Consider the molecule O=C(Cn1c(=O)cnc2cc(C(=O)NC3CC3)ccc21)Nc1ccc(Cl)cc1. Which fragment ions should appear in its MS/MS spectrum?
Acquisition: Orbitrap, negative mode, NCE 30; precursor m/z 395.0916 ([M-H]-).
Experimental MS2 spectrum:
> 189.0654 <100%>
> 199.0497 <87%>
> 242.0917 <86%>
> 159.0551 <86%>
> 268.0707 <85%>
> 203.0446 <58%>
> 215.0809 <45%>
> 82.0290 <44%>
